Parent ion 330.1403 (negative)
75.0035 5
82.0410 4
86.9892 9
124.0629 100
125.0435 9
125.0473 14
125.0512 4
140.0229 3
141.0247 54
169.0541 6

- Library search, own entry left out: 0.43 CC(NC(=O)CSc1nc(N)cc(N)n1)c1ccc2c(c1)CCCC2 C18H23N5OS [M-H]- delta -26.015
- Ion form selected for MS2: [M-H]-
- Formula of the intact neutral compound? C16H21N5OS
- Enter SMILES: CC(Sc1nc(N)cc(N)n1)C(=O)NCC(C)c1ccccc1
- Instrument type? Bruker timsTOF Pro 2
- Collision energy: 40 eV
- Collision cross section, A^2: 178.1
